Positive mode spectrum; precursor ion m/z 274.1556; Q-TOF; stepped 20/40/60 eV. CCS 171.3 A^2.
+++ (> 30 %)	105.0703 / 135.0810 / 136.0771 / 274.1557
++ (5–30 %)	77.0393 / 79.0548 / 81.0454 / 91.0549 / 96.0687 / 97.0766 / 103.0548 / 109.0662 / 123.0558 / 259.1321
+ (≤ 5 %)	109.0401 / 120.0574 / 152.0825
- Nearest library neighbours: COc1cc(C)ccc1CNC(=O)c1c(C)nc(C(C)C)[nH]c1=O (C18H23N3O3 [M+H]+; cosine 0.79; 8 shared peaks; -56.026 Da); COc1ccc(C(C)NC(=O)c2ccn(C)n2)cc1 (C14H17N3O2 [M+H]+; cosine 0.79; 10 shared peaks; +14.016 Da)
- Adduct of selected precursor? [M+H]+
- Molecular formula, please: C15H19N3O2
- Characteristic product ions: 77.0393 = phenyl
- DBE: 8
- Resolved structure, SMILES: c1ccc(C)c(OC)c1CNC(=O)c1cc(C)nn1C
